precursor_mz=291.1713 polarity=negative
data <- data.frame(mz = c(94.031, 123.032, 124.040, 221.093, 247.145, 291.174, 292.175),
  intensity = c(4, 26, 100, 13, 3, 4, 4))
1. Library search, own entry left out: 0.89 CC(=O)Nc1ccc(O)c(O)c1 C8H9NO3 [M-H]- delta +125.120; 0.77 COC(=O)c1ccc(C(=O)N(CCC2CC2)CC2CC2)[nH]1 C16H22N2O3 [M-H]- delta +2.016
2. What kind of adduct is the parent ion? [M-H]-
3. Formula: C16H24N2O3
4. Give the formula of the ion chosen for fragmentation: C16H23N2O3-
5. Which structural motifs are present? ester, amide, methoxy
6. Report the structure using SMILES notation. COC(=O)c1cc(C(=O)N2CC(C(C)C)C2C(C)C)c[nH]1
7. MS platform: Bruker timsTOF Pro 2
8. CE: 40 eV
9. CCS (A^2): 191.9
